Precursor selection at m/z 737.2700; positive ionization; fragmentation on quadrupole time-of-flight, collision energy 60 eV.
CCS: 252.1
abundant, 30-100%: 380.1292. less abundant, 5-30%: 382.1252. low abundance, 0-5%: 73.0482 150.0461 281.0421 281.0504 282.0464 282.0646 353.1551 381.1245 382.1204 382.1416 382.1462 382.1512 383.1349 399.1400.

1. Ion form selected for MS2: [2M+Na]+
2. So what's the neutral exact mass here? 357.1399
3. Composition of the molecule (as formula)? C20H23NO3S
4. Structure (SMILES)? CS(=O)(=O)c1cccc(C(=O)NCC2(c3ccccc3)CCCC2)c1
